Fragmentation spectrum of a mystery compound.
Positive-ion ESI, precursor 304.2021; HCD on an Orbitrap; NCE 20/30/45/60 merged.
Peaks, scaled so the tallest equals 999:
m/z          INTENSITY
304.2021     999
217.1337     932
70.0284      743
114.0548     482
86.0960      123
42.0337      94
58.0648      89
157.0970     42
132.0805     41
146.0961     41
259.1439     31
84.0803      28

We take [M+H]+, so the intact neutral weighs 304.2021 - 1.0073 = 303.1948 Da.
With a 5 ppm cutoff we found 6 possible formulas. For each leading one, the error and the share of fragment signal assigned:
C17H25N3O2 +0.5 ppm, 100%
C14H26FN3O3 -3.3 ppm, 62%
C15H30NO3P -5.0 ppm, 59%
The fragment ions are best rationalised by C17H25N3O2 (delta +0.5 ppm, RDBE 7).
So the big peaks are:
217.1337 C13H17N2O+, loss of morpholine (C4H9NO)
114.0548 C5H8NO2+, loss of C12H18N2
70.0284 C3H4NO+, loss of C14H22N2O
58.0648 C3H8N+, loss of C14H18N2O2
42.0337 C2H4N+, loss of C15H22N2O2
Cleaved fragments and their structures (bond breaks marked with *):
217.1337 *C(=O)N1CCN(c2ccc(C)cc2C)CC1
114.0548 *C(=O)N1CCOCC1
Hence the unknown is Cc1ccc(N2CCN(C(=O)N3CCOCC3)CC2)c(C)c1, corresponding to C17H25N3O2.
